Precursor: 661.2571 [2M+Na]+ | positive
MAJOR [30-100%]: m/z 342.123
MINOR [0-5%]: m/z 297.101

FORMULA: C16H18FN3O3
NAME: 2-{[2-(2-fluorophenyl)-5-methyl-1,3-oxazol-4-yl]formamido}-3-methylbutanamide
SMILES: Cc1oc(-c2ccccc2F)nc1C(=O)NC(C(N)=O)C(C)C
INSTRUMENT: Bruker timsTOF Pro 2
COLLISION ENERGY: 20/40/60 eV combined
CCS: 248.2
